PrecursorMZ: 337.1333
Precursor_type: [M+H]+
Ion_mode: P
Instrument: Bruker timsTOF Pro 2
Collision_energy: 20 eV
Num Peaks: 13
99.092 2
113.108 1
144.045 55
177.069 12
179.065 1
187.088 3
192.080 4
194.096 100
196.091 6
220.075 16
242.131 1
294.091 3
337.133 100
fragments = 220.075 C7H14N3O3S+; 177.069 C6H13N2O2S+; 144.045 C9H6NO+
formula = C15H20N4O3S
smiles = c12ccccc1[nH]c(C(=O)N1CCN(CCS(N)(=O)=O)CC1)c2
